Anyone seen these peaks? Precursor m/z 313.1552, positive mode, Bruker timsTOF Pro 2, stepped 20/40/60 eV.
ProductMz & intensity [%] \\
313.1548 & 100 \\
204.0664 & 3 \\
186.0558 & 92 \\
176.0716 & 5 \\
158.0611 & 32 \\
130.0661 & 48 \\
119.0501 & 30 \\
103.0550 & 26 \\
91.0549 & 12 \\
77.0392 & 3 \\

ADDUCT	[M+H]+
CANDIDATE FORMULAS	C10H22ClFN6O2 (+0.8 ppm), C18H20N2O3 (+1.7 ppm), C10H24N4O5S (+3.8 ppm), C16H17FN6 (-6.2 ppm), C14H26ClFO4 (-7.8 ppm); 37 CHNOPSFCl formulas within 10 ppm
FORMULA	C18H20N2O3
PRECURSOR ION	C18H21N2O3+
FRAGMENTS	186.0558 C11H8NO2+, 176.0716 C10H10NO2+, 158.0611 C10H8NO+, 130.0661 C9H8N+, 119.0501 C8H7O+, 91.0549 C7H7+
GROUPS	amide; benzene ring; pyrrolidine
SMILES	Cc1ccc(-c2ocnc2C(=O)N2CCC3(CCOC3)C2)cc1
